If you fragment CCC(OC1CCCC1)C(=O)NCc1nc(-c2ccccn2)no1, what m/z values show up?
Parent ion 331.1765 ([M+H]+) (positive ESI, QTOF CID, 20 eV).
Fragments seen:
high | 177.078,263.114
mid | 148.051,331.177
low | 120.056
Collision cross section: 188.4
